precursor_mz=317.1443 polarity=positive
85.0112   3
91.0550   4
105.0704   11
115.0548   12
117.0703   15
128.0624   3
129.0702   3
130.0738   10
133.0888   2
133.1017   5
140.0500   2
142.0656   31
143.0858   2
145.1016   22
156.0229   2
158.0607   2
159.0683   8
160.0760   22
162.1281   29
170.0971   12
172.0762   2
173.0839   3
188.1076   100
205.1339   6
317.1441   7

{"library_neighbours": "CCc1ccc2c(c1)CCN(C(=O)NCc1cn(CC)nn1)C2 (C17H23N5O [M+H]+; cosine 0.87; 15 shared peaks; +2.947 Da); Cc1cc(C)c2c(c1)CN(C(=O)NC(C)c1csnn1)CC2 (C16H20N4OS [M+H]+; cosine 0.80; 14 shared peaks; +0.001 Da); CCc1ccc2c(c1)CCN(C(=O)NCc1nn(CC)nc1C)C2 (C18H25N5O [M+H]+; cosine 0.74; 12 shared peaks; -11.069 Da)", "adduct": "[M+H]+", "candidate_formulas": "C11H24O10 (+0.2 ppm), C12H23ClF2N2O3 (+1.6 ppm), C16H20N4OS (+3.9 ppm), C13H24N4OS2 (-6.7 ppm), C10H25N2O7P (-9.2 ppm); 42 CHNOPSFCl formulas within 10 ppm", "formula": "C16H20N4OS", "precursor_ion": "C16H21N4OS+", "fragments": "188.1076 C12H14NO+, 162.1281 C11H16N+, 160.0760 C10H10NO+, 145.1016 C11H13+, 142.0656 C10H8N+", "diagnostic_ions": "91.0550 = benzyl/tropylium", "smiles": "CCc1ccc2c(c1)CCN(C(=O)NC(C)c1csnn1)C2", "name": "6-ethyl-N-[1-(1,2,3-thiadiazol-4-yl)ethyl]-1,2,3,4-tetrahydroisoquinoline-2-carboxamide", "instrument": "Bruker timsTOF Pro 2", "collision_energy": "20/40/60 eV combined", "ccs": "180.0"}
